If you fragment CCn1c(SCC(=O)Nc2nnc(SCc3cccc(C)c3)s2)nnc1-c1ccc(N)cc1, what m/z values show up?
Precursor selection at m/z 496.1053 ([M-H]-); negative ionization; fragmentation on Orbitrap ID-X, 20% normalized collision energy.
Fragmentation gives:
abundant (>30%): 130.9610	301.0872	391.0348 [C14H13N7OS3-]	496.1062 [C22H22N7OS3-]
